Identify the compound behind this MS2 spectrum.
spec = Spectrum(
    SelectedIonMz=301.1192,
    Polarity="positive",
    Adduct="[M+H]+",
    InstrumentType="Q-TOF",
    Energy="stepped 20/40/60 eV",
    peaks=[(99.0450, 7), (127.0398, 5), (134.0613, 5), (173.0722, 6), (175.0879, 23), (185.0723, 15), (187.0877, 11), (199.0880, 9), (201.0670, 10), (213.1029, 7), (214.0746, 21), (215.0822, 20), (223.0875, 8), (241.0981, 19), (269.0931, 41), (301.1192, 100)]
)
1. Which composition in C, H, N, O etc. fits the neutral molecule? C16H16N2O4
2. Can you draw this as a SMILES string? COC(=O)C1CC1C(=O)Nc1cccc2c(=O)n(C)ccc12
